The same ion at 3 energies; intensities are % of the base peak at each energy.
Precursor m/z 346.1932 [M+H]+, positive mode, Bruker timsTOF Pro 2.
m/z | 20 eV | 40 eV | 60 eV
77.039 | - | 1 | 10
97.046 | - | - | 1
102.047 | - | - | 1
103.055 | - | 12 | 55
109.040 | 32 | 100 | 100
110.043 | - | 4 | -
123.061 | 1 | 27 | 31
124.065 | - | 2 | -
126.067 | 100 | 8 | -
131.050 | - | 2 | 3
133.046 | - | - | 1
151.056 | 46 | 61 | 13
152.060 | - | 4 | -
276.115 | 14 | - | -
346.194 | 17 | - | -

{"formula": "C19H24FN3O2", "name": "N-(8-fluoro-3,4-dihydro-2H-1-benzopyran-4-yl)-3-methyl-1-(pentan-3-yl)-1H-pyrazole-5-carboxamide", "smiles": "CCC(CC)n1nc(C)cc1C(=O)NC1CCOc2c(F)cccc21"}
